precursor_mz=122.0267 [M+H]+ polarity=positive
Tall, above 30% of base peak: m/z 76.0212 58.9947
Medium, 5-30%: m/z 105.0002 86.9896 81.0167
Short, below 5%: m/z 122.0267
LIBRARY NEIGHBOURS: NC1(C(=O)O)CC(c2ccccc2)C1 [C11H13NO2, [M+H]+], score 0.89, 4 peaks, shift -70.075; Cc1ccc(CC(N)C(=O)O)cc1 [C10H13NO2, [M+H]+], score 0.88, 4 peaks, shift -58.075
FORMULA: C3H7NO2S
PRECURSOR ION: C3H8NO2S+
FRAGMENTS: 86.9896 C3H3OS+, 76.0212 C2H6NS+, 58.9947 C2H3S+
CLASS: Amino acids, peptides, and analogues
NP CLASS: Amino acids and Peptides > Small peptides > Aminoacids
SMILES: NC(CS)C(=O)O
NAME: L-cysteine
REPORTED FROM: Homo sapiens, Escherichia coli, Spinacia oleracea, Gossypium hirsutum, among others
INSTRUMENT: Orbitrap ID-X
COLLISION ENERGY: NCE 20
